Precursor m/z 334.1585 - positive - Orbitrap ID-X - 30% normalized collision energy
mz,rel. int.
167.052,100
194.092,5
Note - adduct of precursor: [M+H]+. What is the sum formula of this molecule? C17H23N3O2S. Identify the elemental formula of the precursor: C17H24N3O2S+. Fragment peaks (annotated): 194.092 C9H12N3O2+; 167.052 C9H11OS+. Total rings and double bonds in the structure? 8. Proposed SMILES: CCCc1cc(C(=O)N2CCCC(c3nc(C)no3)C2)sc1C.
